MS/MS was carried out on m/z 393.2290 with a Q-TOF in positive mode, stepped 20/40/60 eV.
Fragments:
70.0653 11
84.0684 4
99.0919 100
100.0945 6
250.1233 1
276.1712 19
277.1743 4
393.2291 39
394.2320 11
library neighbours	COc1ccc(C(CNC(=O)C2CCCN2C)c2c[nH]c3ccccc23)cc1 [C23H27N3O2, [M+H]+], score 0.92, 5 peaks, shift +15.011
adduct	[M+H]+
candidate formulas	C23H28N4O2 (+1.3 ppm), C20H29FN4O3 (-1.6 ppm), C23H33FO2S (+8.1 ppm); 54 CHNOPSFCl formulas within 10 ppm
formula	C23H28N4O2
fragments	276.1712 C15H22N3O2+, 99.0919 C5H11N2+, 84.0684 C4H8N2+, 70.0653 C4H8N+
smiles	C(CNC(=O)C1CNCCN1C)(c1ccc(OC)cc1)c1c[nH]c2ccccc12
